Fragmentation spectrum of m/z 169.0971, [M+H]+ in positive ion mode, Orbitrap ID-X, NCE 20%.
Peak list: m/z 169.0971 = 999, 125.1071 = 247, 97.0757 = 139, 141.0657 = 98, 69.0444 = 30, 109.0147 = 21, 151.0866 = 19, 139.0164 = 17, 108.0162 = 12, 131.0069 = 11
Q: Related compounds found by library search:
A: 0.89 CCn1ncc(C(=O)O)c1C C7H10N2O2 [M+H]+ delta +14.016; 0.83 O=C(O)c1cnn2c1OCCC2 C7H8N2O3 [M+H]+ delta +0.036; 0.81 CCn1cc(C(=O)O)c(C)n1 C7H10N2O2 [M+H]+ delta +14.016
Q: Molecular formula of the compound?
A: C8H12N2O2
Q: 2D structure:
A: CCc1c(C(=O)O)cnn1CC
